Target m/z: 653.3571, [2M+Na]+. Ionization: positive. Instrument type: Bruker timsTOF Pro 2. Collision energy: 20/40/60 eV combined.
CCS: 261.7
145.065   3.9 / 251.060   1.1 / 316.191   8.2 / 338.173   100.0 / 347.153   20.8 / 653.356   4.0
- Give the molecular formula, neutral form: C19H25NO3
- What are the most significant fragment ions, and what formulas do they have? 338.173 C19H25NNaO3+, 145.065 C10H9O+
- Structure, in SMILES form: c1c(C(=O)N2CCCC(C(C)(C)C(=O)O)C2)cccc1C1CC1
